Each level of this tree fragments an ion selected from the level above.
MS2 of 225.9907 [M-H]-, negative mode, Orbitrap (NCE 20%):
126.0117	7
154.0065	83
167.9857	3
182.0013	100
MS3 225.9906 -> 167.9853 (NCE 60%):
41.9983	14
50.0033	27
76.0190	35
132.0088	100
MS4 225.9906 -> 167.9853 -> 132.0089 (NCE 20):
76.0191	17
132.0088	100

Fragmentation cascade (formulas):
C9H5ClNO4- -(C2H2O2)-> C7H3ClNO2- -(ClH)-> C7H2NO2-
Formula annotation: C9H6ClNO4
Can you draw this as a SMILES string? O=C(O)Cn1c(=O)oc2ccc(Cl)cc21
